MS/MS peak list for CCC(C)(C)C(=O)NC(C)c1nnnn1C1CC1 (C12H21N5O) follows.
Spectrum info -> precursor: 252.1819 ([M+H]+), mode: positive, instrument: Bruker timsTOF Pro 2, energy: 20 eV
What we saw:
154.110, 100
111.067, 23
252.183, 22
71.086, 15
142.124, 3
